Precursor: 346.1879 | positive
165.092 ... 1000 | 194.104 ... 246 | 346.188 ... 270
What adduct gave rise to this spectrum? [M+H]+. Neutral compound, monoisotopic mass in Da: 345.1801. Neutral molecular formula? C17H23N5O3. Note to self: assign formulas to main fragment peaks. 194.104 C8H12N5O+, 165.092 C10H13O2+. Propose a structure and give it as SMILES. CCOc1cc(CNC(=O)N2CCn3nc(C)nc3C2)ccc1OC. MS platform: Bruker timsTOF Pro 2. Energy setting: 20 eV. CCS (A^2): 172.2.
